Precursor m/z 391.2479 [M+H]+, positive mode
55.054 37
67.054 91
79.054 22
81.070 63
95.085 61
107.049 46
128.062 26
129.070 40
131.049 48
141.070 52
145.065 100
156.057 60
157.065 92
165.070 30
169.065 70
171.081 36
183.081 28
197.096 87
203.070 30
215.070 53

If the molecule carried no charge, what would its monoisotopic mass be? 390.2406
Give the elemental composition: C23H34O5
Annotate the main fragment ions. 157.065 C11H9O+; 145.065 C10H9O+; 67.054 C5H7+
Calc. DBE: 7
Groups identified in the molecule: carboxylic acid, alcohol, benzene ring
Annotation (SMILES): CCCCCC(O)CCC1C(O)CC2Cc3c(cccc3OCC(=O)O)CC21
Known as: Treprostinil
Instrument: Orbitrap ID-X
Which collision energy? 60% (normalized)
